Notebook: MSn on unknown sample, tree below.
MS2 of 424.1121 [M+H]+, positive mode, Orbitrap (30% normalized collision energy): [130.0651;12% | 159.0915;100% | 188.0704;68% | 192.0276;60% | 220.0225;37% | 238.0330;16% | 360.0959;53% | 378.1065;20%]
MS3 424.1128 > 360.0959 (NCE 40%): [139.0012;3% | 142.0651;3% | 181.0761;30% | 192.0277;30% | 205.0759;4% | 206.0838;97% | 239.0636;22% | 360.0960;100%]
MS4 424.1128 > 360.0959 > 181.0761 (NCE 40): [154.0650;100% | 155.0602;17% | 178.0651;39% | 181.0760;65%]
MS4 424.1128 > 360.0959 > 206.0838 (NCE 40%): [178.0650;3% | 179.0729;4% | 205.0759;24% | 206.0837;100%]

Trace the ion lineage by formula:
C22H19FN3O3S+ -(CH4O3)-> C21H15FN3S+ -(C9H6FNS)-> C12H9N2+
Identify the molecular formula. C22H18FN3O3S. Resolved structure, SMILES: O=C(Cc1csc(-c2ccc(F)cc2)n1)NC(Cc1c[nH]c2ccccc12)C(=O)O.
